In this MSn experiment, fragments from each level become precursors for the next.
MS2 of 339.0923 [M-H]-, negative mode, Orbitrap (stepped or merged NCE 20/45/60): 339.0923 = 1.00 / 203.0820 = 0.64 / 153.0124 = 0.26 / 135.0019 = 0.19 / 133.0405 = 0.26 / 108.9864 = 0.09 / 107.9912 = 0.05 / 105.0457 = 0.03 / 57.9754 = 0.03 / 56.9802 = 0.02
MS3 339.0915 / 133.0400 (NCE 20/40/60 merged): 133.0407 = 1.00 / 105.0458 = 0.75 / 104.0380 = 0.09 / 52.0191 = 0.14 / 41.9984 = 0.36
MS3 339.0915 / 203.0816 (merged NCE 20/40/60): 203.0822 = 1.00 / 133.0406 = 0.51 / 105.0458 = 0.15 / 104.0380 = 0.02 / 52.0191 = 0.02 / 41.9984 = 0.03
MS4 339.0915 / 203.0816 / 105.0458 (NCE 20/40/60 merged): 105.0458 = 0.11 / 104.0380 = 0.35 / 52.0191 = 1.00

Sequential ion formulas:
C17H15N4O2S-, minus C10H10N2OS gives C7H5N2O-
C17H15N4O2S-, minus C6H4N2S gives C11H11N2O2-, minus C5H6O2 gives C6H5N2-
Formula	C17H16N4O2S
Smiles	CCCC(=O)Nc1ccc(NC(=O)c2ccc3nsnc3c2)cc1
